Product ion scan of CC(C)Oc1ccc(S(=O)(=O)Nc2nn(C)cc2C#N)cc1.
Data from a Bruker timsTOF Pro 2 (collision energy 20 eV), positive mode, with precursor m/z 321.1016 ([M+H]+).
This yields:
mass/charge|abundance
121.051|0.02
123.067|0.07
156.996|0.22
185.014|0.05
213.078|0.23
261.045|0.03
279.056|1.00
321.103|0.03
